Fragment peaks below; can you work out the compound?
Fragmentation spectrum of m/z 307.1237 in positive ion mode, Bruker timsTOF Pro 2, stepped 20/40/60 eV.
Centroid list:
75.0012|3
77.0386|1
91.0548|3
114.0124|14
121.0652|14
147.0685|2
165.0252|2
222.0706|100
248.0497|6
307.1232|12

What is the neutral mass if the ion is [M+H]+? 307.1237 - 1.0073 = 306.1164 Da.
Mass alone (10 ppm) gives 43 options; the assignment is C14H18N4O2S, error +4.5 ppm, RDBE 8.
How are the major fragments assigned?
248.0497 C11H10N3O2S+, loss of C3H9N
222.0706 C10H12N3OS+, loss of C4H7NO
121.0652 C8H9O+, loss of C6H10N4OS
114.0124 C3H4N3S+, loss of C11H15NO2
91.0548 C7H7+, loss of C7H12N4O2S; benzyl/tropylium
Possible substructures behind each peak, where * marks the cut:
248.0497 *C(=O)Nc1nnc(Cc2cccc(OC)c2)s1
222.0706 *Nc1nnc(Cc2cccc(OC)c2)s1
121.0652 *Cc1cccc(OC)c1
114.0124 *Cc1nnc(N*)s1
The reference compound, COc1cccc(Cc2nnc(NC(=O)NC(C)C)s2)c1, has the formula C14H18N4O2S.
